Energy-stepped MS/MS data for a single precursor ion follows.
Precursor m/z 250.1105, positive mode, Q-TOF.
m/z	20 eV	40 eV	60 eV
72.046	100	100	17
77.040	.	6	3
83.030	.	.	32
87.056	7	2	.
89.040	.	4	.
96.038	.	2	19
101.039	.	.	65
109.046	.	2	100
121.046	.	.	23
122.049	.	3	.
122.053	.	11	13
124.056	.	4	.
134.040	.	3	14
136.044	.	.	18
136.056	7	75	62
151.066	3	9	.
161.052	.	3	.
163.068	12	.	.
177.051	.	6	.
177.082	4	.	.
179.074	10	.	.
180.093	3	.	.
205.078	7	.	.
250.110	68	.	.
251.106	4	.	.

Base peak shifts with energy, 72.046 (C3H6NO+) first, then 109.046 (C7H6F+) at the top of the ramp.
Which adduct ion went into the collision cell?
[M+H]+
Q: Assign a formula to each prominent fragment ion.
179.074 C8H8FN4+, 109.046 C7H6F+, 96.038 C6H5F+, 72.046 C3H6NO+
Which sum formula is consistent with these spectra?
C11H12FN5O
What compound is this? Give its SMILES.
Cc1cc(-c2nnn(CCC(N)=O)n2)ccc1F
